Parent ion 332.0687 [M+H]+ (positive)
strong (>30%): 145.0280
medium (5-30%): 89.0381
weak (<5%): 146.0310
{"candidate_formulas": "C17H14ClNO4 (+0.9 ppm), C10H14ClN7O2S (-1.2 ppm), C14H15ClFNO5 (-2.6 ppm), C13H7F2N7O2 (-4.5 ppm); 38 CHNOPSFCl formulas within 5 ppm", "formula": "C17H14ClNO4", "smiles": "COc1cc(NC(=O)c2cc3ccccc3o2)c(OC)cc1Cl", "instrument": "Orbitrap ID-X", "collision_energy": "NCE 60"}
